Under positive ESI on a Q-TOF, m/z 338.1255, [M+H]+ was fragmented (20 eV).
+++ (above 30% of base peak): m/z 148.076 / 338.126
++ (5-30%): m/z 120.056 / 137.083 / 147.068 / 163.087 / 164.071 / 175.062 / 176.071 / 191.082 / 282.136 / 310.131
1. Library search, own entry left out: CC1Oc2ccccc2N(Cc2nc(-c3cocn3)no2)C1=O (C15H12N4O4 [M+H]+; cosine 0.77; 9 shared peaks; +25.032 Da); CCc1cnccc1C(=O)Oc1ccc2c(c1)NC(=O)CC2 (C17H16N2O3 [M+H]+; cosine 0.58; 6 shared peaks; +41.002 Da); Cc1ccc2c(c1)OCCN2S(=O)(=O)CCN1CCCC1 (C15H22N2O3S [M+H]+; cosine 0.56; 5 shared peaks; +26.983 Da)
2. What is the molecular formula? C17H15N5O3
3. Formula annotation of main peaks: 310.131 C16H16N5O2+; 176.071 C10H10NO2+; 175.062 C8H7N4O+; 148.076 C9H10NO+; 147.068 C7H7N4+
4. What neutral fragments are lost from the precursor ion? CO (carbon monoxide) to 310.131
5. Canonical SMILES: N1(Cc2nc(-c3nccc(C)n3)no2)C(=O)C(C)Oc2ccccc21
